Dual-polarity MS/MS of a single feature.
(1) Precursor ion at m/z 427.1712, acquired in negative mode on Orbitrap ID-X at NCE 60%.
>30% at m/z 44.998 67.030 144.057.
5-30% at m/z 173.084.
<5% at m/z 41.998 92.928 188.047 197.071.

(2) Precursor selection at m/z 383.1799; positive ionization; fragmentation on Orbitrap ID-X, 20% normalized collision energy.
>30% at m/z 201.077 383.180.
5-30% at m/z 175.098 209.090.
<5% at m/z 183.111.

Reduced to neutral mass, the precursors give 382.1730 from 427.1712 as [M+HCOO]-; 382.1726 from 383.1799 as [M+H]+.
1. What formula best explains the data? C17H21F3N6O
2. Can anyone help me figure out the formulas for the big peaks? from the [M+HCOO]- precursor, 173.084 C9H9N4-, 144.057 C8H6N3-, 67.030 C3H3N2-, 41.998 CNO-
3. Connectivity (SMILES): C1CC(CNC(=O)NCc2ccnc(-n3ccnc3)c2)CN1CC(F)(F)F
